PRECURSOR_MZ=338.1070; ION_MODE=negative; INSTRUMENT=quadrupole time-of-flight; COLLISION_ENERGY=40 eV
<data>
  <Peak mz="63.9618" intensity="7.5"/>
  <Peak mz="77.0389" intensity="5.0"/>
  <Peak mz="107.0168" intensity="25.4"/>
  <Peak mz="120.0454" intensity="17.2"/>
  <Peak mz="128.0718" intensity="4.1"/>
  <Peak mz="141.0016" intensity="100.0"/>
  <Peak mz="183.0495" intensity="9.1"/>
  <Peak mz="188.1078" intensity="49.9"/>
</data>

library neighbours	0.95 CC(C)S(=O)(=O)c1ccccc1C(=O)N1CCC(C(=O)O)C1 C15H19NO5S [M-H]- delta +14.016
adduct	[M-H]-
neutral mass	339.1140
candidate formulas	C16H21NO5S (+0.7 ppm), C9H21N7O3S2 (-1.3 ppm), C11H21F4NO4S (+4.5 ppm), C20H13N5O (+6.7 ppm), C12H22F5NS2 (+8.5 ppm); 65 CHNOPSFCl formulas within 10 ppm
formula	C16H21NO5S
precursor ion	C16H20NO5S-
fragments	188.1078 C12H14NO-, 183.0495 C9H11O2S-, 141.0016 C6H5O2S-, 120.0454 C7H6NO-, 107.0168 C3H7O2S-
smiles	CC(C)S(=O)(=O)c1ccccc1C(=O)N1CCC(C)(C(=O)O)C1
